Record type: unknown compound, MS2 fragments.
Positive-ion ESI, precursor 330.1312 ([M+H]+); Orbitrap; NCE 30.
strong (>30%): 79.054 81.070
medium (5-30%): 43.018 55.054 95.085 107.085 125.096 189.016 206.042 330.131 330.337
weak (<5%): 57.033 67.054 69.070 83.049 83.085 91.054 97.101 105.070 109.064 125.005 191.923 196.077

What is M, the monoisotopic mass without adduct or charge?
329.1239
Assign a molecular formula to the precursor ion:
C16H19F3NO3+
Interpret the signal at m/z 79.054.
C6H7+
State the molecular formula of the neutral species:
C16H18F3NO3
Detected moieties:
amide; benzene ring; trifluoromethyl
Structure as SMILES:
O=C(NC1CCC12CCOCC2)c1cccc(OC(F)(F)F)c1
